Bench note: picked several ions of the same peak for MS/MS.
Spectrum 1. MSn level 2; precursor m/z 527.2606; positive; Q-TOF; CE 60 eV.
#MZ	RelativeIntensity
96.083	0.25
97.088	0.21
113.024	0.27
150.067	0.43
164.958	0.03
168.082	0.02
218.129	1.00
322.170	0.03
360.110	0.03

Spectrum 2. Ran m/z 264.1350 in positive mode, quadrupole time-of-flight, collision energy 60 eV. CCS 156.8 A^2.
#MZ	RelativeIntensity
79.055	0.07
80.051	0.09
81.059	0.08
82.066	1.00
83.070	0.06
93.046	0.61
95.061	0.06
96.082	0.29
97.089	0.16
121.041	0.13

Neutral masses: 263.1267 from 527.2606 as [2M+H]+; 263.1277 from 264.1350 as [M+H]+.
Write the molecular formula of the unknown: C13H17N3O3. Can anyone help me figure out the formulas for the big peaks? from the [M+H]+ precursor, 121.041 C6H5N2O+, 97.089 C6H11N+, 96.082 C6H10N+, 93.046 C5H5N2+, 82.066 C5H8N+. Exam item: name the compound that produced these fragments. 3-methyl-1-(6-methylpyridazine-3-carbonyl)piperidine-3-carboxylic acid. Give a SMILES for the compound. CC1(C(=O)O)CCCN(C(=O)c2ccc(C)nn2)C1.
